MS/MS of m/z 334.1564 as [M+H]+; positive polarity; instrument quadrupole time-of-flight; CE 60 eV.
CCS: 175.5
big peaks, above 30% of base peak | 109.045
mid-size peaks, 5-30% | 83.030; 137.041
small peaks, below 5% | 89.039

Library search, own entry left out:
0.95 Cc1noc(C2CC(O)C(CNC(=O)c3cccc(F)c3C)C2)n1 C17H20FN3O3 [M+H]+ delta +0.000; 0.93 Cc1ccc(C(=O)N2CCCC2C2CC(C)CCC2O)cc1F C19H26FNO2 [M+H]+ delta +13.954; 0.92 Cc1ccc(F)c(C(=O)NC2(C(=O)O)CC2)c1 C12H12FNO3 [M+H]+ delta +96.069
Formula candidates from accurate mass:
C17H20FN3O3 (+0.8 ppm), C10H20FN9OS (-1.3 ppm), C11H26Cl2FN5O (-2.2 ppm), C12H26F2NO5P (-7.6 ppm); 46 CHNOPSFCl formulas within 10 ppm
Formula:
C17H20FN3O3
State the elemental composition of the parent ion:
C17H21FN3O3+
Assign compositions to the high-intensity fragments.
137.041 C8H6FO+; 109.045 C7H6F+
Which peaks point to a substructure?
109.045 = fluorobenzyl
Please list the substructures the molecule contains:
amide, benzene ring, morpholine, aryl fluoride
Structure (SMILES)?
Cc1c(F)cccc1C(=O)N1CCOC(c2nnc(C(C)C)o2)C1
